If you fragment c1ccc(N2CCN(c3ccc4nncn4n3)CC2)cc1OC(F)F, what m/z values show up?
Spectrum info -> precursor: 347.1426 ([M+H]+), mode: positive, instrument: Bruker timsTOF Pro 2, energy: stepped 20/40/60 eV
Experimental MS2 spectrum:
94.040 : 0.03
121.051 : 0.23 (C5H5N4+)
131.071 : 0.03
143.031 : 0.02 (C7H5F2O+)
148.067 : 0.02
162.078 : 0.02
170.042 : 0.06 (C8H6F2NO+)
172.057 : 0.03 (C8H8F2NO+)
186.073 : 0.03 (C9H10F2NO+)
198.073 : 0.05 (C10H10F2NO+)
199.070 : 0.02
211.111 : 0.03
224.118 : 0.02
226.091 : 0.03
227.099 : 0.04 (C11H13F2N2O+)
278.110 : 0.07
347.143 : 1.00 (C16H17F2N6O+)
